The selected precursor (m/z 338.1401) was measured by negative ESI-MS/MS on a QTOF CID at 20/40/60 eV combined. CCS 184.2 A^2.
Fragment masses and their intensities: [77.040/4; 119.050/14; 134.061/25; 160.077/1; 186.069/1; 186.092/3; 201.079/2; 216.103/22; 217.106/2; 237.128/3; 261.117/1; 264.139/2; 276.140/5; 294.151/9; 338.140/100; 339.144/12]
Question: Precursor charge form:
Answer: [M-H]-
Question: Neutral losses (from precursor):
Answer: CO2 (carbon dioxide) to 294.151
Question: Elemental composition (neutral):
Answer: C20H21NO4
Question: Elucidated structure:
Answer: COc1cccc(C2CC(N(C)C(=O)c3ccc(C(=O)O)cc3)C2)c1
